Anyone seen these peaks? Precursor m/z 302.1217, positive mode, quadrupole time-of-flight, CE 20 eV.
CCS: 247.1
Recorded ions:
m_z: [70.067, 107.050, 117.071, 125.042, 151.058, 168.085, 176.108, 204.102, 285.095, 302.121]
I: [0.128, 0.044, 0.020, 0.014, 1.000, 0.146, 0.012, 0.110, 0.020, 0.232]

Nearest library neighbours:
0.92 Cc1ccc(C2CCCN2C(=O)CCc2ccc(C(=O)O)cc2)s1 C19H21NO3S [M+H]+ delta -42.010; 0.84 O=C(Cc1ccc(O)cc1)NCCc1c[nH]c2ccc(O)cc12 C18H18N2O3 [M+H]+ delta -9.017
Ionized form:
[M+H]+
Predicted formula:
C17H19NO2S
Count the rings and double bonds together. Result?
9
Name:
2-(3-hydroxyphenyl)-1-[2-(5-methylthiophen-2-yl)pyrrolidin-1-yl]ethan-1-one
Deduced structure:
Cc1ccc(C2CCCN2C(=O)Cc2cccc(O)c2)s1
